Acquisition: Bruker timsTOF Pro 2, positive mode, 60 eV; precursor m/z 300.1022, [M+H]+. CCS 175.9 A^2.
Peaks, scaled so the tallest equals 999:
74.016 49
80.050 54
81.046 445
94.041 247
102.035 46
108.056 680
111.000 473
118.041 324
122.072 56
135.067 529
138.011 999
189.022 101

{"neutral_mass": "299.0938", "precursor_ion": "C15H15ClN5+", "formula": "C15H14ClN5", "rdbe": "11", "groups": "aniline nitrogen; benzene ring; pyrazole; pyrimidine; aryl chloride", "smiles": "CCn1cc(Nc2ccnc(-c3cccc(Cl)c3)n2)cn1", "name": "2-(3-chlorophenyl)-N-(1-ethyl-1H-pyrazol-4-yl)pyrimidin-4-amine"}
